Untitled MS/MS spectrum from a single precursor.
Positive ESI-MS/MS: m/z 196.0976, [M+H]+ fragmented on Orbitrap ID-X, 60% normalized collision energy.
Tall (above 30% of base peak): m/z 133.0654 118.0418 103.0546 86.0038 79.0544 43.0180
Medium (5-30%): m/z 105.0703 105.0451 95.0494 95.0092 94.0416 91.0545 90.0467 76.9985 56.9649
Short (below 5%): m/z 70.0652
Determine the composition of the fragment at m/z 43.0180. C2H3O+
Which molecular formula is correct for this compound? C10H13NO3
Molecule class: Organic acids and derivatives / Carboxylic acids and derivatives
2D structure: COc1ccc(C(C)(N)C(=O)O)cc1
